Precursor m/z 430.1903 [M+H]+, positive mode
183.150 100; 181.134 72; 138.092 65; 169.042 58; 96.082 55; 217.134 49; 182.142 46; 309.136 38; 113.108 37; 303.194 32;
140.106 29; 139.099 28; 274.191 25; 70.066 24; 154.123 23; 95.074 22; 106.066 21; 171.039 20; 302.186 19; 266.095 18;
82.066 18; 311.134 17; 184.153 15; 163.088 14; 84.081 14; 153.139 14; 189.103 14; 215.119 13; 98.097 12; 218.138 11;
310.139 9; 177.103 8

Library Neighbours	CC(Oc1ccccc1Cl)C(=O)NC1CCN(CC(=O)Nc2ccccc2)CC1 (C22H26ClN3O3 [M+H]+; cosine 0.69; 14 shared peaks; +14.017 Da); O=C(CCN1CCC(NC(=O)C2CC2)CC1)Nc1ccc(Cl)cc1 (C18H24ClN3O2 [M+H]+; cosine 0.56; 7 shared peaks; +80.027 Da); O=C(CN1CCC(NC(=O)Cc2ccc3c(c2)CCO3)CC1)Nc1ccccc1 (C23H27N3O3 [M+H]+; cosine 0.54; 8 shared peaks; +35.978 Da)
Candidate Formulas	C18H31ClF3N3OS (+0.4 ppm), C23H28ClN3O3 (+2.6 ppm), C16H25F2N9OS (-9.5 ppm), C19H37Cl2NO3S (-9.5 ppm), C10H24F5N9O4 (-9.6 ppm); 134 CHNOPSFCl formulas within 10 ppm
Formula	C23H28ClN3O3
Smiles	CC(C)(Oc1ccc(Cl)cc1)C(=O)NC1CCN(CC(=O)Nc2ccccc2)CC1
Instrument	Bruker timsTOF Pro 2
Collision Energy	40 eV
Ccs	215.1
